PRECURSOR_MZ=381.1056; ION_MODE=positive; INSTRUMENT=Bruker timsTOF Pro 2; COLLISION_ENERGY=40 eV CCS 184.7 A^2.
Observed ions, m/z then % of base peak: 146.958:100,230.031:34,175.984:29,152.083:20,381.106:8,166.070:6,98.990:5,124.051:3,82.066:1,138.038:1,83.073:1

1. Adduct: [M+H]+
2. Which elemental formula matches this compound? C16H20N4O3S2
3. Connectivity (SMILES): O=c1cc(N2CCC2)cnn1C1CCCN(S(=O)(=O)c2cccs2)C1
